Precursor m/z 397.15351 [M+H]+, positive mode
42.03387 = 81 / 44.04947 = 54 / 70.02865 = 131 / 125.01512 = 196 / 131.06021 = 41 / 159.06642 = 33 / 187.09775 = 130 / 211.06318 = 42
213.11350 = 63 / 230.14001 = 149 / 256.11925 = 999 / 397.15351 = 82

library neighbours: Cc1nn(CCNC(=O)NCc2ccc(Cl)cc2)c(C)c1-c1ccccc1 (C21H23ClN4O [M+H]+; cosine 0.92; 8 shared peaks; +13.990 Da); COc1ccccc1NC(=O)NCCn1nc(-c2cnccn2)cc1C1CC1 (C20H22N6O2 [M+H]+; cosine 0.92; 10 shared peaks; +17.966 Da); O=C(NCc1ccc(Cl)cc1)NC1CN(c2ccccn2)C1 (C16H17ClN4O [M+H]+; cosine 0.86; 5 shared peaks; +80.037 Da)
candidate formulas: C20H21ClN6O (-0.8 ppm), C16H30FN2O2PS2 (-2.0 ppm), C21H16N8O (+3.9 ppm), C15H23F3N4O3S (+4.9 ppm); 69 CHNOPSFCl formulas within 5 ppm
formula: C20H21ClN6O
diagnostic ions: 125.01512 = chlorobenzyl
smiles: O=C(NCCn1nc(-c2cnccn2)cc1C1CC1)NCc1ccc(Cl)cc1
instrument: Orbitrap ID-X, MSn scans merged into one pseudo-MS2
collision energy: stepped or merged NCE 15/20/40/60
